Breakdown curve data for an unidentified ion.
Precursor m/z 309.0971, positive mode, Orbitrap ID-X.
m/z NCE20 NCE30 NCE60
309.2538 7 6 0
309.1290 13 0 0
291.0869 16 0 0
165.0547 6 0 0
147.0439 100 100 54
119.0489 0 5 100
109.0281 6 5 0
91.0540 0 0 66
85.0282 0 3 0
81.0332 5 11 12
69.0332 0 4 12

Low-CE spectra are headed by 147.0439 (C9H7O2+); high-CE spectra are headed by 119.0489 (C8H7O+).
What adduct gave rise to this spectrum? [M+H-H2O]+. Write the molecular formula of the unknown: C15H18O8. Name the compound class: Cinnamic acids and derivatives / Hydroxycinnamic acids and derivatives. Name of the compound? beta-D-Glucopyranose, 1-O-[(2E)-3-(2-hydroxyphenyl)-1-oxo-2-propen-1-yl]-. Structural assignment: O=C(C=Cc1ccccc1O)OC1OC(CO)C(O)C(O)C1O.
